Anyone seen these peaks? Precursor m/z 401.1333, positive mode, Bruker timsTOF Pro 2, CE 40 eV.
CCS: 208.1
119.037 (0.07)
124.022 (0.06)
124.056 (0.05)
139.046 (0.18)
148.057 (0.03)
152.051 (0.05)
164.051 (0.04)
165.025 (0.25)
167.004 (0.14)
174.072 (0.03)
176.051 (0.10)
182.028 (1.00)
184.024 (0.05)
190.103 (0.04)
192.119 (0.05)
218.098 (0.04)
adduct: [M+H]+
candidate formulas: C21H21FN2O3S (+0.8 ppm), C24H17F5 (+2.5 ppm), C20H24Cl2F2N2 (-6.1 ppm), C16H26ClFO8 (-10.0 ppm); 172 CHNOPSFCl formulas within 10 ppm
formula: C21H21FN2O3S
fragments: 218.098 C13H13FNO+; 192.119 C12H15FN+; 190.103 C12H13FN+; 176.051 C10H7FNO+; 152.051 C8H7FNO+; 124.056 C7H7FN+; 124.022 C6H6NS+; 119.037 C7H5NO+
groups: amide; benzene ring; aryl fluoride
smiles: CS(=O)c1ccc(NC(=O)C(=O)N2CC3(CCCC3)c3c(F)cccc32)cc1
name: 2-{4'-fluoro-1',2'-dihydrospiro[cyclopentane-1,3'-indol]-1'-yl}-N-(4-methanesulfinylphenyl)-2-oxoacetamide
